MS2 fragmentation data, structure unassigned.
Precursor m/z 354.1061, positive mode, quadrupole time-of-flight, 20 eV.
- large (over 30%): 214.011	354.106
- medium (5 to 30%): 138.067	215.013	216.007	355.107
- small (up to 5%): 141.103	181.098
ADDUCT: [M+H]+
FORMULA: C14H19N5O2S2
NAME: N-(3-tert-butyl-1,2-oxazol-5-yl)-2-{[5-(cyclopropylamino)-1,3,4-thiadiazol-2-yl]sulfanyl}acetamide
SMILES: C(=O)(CSc1nnc(NC2CC2)s1)Nc1cc(C(C)(C)C)no1
